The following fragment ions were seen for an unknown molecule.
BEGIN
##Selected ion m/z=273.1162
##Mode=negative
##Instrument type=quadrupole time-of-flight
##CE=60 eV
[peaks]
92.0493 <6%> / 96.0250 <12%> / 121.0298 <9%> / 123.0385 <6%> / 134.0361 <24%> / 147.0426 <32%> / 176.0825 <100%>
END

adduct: [M-H]-
neutral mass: 274.1230
precursor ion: C14H14FN4O-
formula: C14H15FN4O
rdbe: 9
smiles: O=C(Nc1cc(C2CCCC2)[nH]n1)c1ncccc1F
